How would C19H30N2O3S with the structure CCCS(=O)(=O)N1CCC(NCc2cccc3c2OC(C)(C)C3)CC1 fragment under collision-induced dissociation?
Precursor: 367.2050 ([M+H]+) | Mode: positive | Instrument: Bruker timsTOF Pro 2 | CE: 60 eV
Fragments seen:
161.0967 42
146.0732 4
143.0862 4
133.1020 5
133.0655 7
128.0624 5
119.0496 100
105.0704 19
91.0547 66
79.0552 3
77.0394 2
Collision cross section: 187.1
